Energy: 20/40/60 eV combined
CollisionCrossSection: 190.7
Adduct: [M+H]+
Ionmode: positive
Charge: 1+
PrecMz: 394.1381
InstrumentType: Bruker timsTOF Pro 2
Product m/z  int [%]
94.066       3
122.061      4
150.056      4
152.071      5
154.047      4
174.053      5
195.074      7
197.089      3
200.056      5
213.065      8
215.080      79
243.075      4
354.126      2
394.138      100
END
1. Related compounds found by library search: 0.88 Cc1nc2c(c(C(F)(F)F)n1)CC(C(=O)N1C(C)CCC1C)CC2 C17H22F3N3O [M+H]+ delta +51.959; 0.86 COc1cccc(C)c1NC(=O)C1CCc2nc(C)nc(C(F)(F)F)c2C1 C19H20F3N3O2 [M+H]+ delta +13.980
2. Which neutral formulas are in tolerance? C19H18F3N3O3 (+2.0 ppm), C15H25FN3O4PS (+5.3 ppm), C17H20FN5O3S (+9.5 ppm); 139 CHNOPSFCl formulas within 10 ppm
3. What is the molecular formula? C19H18F3N3O3
4. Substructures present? amide, benzene ring, pyrimidine, trifluoromethyl
5. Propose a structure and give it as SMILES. Cc1nc2c(c(C(F)(F)F)n1)CC(C(=O)Nc1cc3c(cc1C)OCO3)CC2
